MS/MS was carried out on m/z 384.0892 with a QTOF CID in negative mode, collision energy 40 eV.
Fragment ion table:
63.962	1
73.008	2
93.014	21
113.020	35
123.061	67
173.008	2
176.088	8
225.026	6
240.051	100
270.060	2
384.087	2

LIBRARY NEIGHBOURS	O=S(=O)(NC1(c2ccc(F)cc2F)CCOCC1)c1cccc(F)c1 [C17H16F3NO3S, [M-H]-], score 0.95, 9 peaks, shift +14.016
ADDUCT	[M-H]-
CANDIDATE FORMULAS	C11H24ClF3N3O2PS (-0.7 ppm), C18H18F3NO3S (+1.4 ppm), C14H22Cl2FN3O4 (-1.7 ppm), C9H17F5N5O4P (+6.9 ppm), C12H19Cl2F2N7O (-8.2 ppm); 146 CHNOPSFCl formulas within 10 ppm
FORMULA	C18H18F3NO3S
FRAGMENTS	240.051 C11H11FNO2S-, 225.026 C10H8FNO2S-, 176.088 C11H11FN-, 113.020 C6H3F2-, 93.014 C6H2F-
SMILES	Fc1ccc(C2(NS(=O)(=O)c3ccc(C)c(F)c3)CCOCC2)c(F)c1
